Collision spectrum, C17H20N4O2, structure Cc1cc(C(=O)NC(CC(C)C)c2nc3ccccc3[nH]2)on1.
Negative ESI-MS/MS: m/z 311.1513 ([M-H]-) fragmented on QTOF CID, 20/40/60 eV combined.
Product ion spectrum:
311.1521	68
228.1142	41
185.1088	100
130.0538	2
125.0358	5
117.0461	4
